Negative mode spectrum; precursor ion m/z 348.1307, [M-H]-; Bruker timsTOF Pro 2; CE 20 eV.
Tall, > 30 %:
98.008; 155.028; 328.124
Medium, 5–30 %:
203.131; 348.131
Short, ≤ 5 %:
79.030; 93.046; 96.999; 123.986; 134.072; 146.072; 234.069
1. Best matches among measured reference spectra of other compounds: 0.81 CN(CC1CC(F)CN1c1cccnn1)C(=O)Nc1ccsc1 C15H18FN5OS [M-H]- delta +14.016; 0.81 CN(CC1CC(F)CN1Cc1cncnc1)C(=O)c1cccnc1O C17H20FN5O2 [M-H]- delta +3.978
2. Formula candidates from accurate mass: C14H27Cl2F2NO2 (-2.0 ppm), C16H20FN5OS (+2.1 ppm), C9H21F2N5O7 (-8.4 ppm); 63 CHNOPSFCl formulas within 10 ppm
3. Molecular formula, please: C16H20FN5OS
4. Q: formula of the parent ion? C16H19FN5OS-
5. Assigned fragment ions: 328.124 C16H18N5OS-, 155.028 C6H7N2OS-, 93.046 C5H5N2-
6. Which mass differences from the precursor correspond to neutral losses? FH (hydrogen fluoride) to 328.124
7. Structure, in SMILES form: N(C(=O)N(C)CC1CC(F)CN1Cc1cncnc1)c1ccsc1
